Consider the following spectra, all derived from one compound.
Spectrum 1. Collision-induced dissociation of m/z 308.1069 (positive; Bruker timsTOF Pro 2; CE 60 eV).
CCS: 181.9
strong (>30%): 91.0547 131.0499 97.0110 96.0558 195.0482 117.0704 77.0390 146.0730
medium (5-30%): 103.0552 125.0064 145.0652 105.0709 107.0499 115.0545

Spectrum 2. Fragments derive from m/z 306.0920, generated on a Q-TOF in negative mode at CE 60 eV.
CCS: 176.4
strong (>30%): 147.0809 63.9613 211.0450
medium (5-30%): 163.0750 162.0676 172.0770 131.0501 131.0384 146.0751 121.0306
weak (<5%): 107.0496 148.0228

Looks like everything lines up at 307.0996 from 308.1069 as [M+H]+, 307.0993 from 306.0920 as [M-H]- neutral.
Formula: C14H17N3O3S
Fragments: from the [M-H]- precursor, 211.0450 C10H11O3S-, 147.0809 C10H11O-, 131.0501 C9H7O-, 107.0496 C7H7O-, 63.9613 O2S-
Name: 2,2-dimethyl-N-(3-methyl-1H-pyrazol-4-yl)-2,3-dihydro-1-benzofuran-5-sulfonamide
Smiles: Cc1n[nH]cc1NS(=O)(=O)c1ccc2c(c1)CC(C)(C)O2
